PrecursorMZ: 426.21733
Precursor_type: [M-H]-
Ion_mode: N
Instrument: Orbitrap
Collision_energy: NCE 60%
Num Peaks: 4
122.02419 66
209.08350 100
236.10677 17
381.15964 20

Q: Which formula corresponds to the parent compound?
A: C27H29N3O2
Q: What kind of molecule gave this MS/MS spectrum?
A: Benzene and substituted derivatives / Anilides
Q: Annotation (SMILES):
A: Cc1ccccc1C(=O)Nc1ccc(C(=O)N2CCCC(N(C)C)c3ccccc32)cc1
Q: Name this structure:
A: Mozavaptan
